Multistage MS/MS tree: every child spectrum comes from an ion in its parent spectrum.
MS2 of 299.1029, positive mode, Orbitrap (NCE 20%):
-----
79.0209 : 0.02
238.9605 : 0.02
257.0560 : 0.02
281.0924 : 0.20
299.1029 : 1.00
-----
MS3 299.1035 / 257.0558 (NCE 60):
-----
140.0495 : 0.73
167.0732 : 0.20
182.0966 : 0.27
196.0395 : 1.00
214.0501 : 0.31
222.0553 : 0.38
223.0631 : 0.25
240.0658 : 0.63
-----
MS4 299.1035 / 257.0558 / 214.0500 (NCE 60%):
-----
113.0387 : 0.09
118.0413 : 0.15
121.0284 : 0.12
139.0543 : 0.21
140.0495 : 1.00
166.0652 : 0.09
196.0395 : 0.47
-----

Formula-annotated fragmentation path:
C16H15N2O4+, minus C3H6 gives C13H9N2O4+, minus CHNO gives C12H8NO3+
Adduct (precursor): [M+H]+. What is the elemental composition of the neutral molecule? C16H14N2O4. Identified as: amlexanox. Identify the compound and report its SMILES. c12cc(C(C)C)ccc1oc1nc(N)c(C(=O)O)cc1c2=O.
